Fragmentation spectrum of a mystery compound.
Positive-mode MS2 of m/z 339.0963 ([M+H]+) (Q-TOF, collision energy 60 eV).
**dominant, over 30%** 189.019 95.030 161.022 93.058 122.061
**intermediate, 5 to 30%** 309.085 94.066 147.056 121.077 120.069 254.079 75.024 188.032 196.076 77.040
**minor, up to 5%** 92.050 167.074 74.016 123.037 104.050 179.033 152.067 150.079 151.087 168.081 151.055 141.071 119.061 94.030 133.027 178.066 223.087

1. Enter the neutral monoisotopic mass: 338.0878
2. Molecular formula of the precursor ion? C16H14F3N2O3+
3. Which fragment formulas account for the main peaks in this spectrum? 309.085 C15H12F3N2O2+; 161.022 C7H4F3O+; 94.066 C6H8N+
4. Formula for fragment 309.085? C15H12F3N2O2+
5. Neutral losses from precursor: CH2O (formaldehyde) to 309.085
6. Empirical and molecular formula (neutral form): C16H13F3N2O3
7. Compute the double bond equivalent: 10
8. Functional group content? amide, benzene ring, pyridine, trifluoromethyl
9. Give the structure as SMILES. O=C(Nc1cnc2c(c1)COCC2)c1cccc(OC(F)(F)F)c1
10. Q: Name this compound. N-{5H,7H,8H-pyrano[4,3-b]pyridin-3-yl}-3-(trifluoromethoxy)benzamide
